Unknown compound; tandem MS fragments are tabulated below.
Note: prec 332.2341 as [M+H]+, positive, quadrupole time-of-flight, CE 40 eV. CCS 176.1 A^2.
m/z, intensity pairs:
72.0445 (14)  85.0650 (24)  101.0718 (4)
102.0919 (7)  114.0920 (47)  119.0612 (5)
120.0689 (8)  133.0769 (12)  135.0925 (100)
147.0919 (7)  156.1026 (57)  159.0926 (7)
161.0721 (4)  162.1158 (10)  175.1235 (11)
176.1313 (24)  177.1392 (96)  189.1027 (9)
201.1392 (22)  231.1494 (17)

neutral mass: 331.2260
precursor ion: C19H30N3O2+
fragments: 177.1392 C11H17N2+, 156.1026 C8H14NO2+, 135.0925 C8H11N2+
formula: C19H29N3O2
rdbe: 7
groups: amide, aniline nitrogen, benzene ring
smiles: CC(C)(C)C(=O)NCCC(=O)N1c2ccccc2N(C)CCC1C
name: N-[3-(2,5-dimethyl-2,3,4,5-tetrahydro-1H-1,5-benzodiazepin-1-yl)-3-oxopropyl]-2,2-dimethylpropanamide
